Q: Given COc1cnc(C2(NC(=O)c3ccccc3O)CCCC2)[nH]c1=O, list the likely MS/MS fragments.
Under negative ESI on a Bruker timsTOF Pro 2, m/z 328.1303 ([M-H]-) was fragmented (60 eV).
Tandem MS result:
BIG PEAKS, > 30 %: 149.072 [C8H9N2O-],193.086,165.091
MID-SIZE PEAKS, 5–30 %: 148.064 [C8H8N2O-],136.015,118.029 [C7H4NO-],108.020,177.066 [C9H9N2O2-],93.034 [C6H5O-],136.040 [C7H6NO2-],147.056 [C8H7N2O-],176.059 [C9H8N2O2-]
SMALL PEAKS, ≤ 5 %: 91.018 [C6H3O-],208.109 [C10H14N3O2-],192.079 [C9H10N3O2-]
